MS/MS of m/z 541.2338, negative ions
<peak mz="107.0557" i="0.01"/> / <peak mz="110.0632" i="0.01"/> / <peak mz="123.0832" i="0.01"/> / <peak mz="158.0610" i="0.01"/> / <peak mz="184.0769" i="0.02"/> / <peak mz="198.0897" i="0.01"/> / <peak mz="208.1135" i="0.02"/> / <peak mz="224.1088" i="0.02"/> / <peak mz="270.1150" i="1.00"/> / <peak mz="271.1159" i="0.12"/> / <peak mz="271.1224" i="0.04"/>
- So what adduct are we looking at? [2M-H]-
- Which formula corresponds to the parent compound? C16H17NO3
- SMILES: c1ccc(C2(NC(=O)C34CC(C(=O)O)(C3)C4)CC2)cc1
- Assigned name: 3-[(1-phenylcyclopropyl)carbamoyl]bicyclo[1.1.1]pentane-1-carboxylic acid
- Which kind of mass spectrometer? Bruker timsTOF Pro 2
- CE: stepped 20/40/60 eV
- Collision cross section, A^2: 251.0
